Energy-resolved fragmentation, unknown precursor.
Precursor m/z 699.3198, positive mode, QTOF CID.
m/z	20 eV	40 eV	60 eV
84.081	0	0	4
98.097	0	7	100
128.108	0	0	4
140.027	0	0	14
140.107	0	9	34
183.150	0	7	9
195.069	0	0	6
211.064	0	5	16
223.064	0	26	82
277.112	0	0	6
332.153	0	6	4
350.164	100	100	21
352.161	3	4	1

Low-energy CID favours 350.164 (C18H25ClN3O2+), whereas high-energy CID favours 98.097 (C6H12N+).
Adduct: [2M+H]+
Fragments: 350.164 C18H25ClN3O2+, 211.064 C10H12ClN2O+, 140.107 C8H14NO+, 140.027 C7H7ClN+, 98.097 C6H12N+
Formula: C18H24ClN3O2
Smiles: CC(=O)N1CCC(NC2CCN(c3ccccc3Cl)C2=O)C(C)C1
